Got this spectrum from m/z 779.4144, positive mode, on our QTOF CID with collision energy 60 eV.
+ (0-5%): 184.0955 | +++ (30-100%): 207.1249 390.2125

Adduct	[2M+H]+
Neutral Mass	389.2039
Formula	C17H26F3N5O2
Precursor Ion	C34H53F6N10O4+
Smiles	COC1(C(F)(F)F)CCN(C(=O)NC2CCc3nnc(C(C)C)n3C2)CC1
